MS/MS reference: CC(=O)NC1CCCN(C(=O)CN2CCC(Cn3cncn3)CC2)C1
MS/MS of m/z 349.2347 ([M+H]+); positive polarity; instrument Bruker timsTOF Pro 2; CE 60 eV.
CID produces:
strong (>30%): 110.0971 136.0875
medium (5-30%): 79.0551 81.0707 82.0668 179.1296
weak (<5%): 77.0395 84.0815 95.0736 96.0815 121.0643 138.0920
